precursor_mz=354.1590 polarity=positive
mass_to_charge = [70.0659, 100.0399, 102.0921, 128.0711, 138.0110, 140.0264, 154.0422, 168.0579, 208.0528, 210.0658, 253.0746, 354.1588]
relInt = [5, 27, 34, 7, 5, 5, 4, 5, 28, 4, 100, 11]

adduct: [M+H]+
formula: C17H24ClN3O3
smiles: COC1CCN(C(=O)NCC2CN(c3ccc(Cl)cc3)CCO2)C1
instrument: Bruker timsTOF Pro 2
collision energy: 20/40/60 eV combined
ccs: 182.2
